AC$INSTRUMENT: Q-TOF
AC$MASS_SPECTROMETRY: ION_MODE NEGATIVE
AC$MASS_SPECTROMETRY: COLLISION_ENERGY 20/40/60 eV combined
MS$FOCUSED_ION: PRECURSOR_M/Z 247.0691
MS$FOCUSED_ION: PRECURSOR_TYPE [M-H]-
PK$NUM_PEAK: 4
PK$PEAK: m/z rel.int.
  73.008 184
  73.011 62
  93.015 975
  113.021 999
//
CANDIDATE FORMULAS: C13H10F2N2O (+1.0 ppm), C8H13FN4O2S (+8.3 ppm), C7H13ClN6O2 (-10.0 ppm); 19 CHNOPSFCl formulas within 10 ppm
FORMULA: C13H10F2N2O
SMILES: C(=O)(Nc1ccncc1C)c1c(F)cccc1F
